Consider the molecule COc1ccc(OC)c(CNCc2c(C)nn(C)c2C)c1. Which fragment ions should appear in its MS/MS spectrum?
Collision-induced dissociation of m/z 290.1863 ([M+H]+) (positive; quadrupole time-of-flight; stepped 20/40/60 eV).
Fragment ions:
up to 5%: 94.0665. 5 to 30%: 96.0805	108.0679	111.0914	121.0649	151.0755	290.1831. over 30%: 123.0922.
Ion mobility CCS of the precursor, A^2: 162.7
